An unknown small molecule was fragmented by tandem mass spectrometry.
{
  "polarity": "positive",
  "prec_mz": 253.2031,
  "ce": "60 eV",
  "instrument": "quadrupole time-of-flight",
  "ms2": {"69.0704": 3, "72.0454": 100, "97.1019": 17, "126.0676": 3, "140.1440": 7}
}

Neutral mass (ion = [M+H]+): 253.2031 - 1.0073 = 252.1958 Da.
Filtering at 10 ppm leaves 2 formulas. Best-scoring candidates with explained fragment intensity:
C10H25FN4O2 -1.3 ppm, 2%
C13H24N4O +3.2 ppm, 100%
Highest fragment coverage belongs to C13H24N4O, which deviates by +3.2 ppm and has RDBE 4.
Taking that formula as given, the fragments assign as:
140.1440 C9H18N+, loss of C4H7N3O
97.1019 C7H13+, loss of C6H12N4O
69.0704 C5H9+, loss of C8H16N4O
Bond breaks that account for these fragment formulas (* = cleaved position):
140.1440 *CN(C)CC1CCCCC1
97.1019 *CC1CCCCC1
69.0704 *CCCCC*
Assigned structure CN(C)c1nnc(CN(C)CC2CCCCC2)o1; molecular formula C13H24N4O.
